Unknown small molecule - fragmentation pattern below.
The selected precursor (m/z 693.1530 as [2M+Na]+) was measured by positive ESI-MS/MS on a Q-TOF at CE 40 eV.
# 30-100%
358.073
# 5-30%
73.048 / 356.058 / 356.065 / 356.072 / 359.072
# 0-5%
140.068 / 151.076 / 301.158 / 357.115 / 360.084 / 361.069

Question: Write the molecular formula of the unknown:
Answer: C16H17NO5S
Question: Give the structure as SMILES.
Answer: COc1ccc(CN(C)C(=O)c2ccc(C(=O)O)s2)c(OC)c1
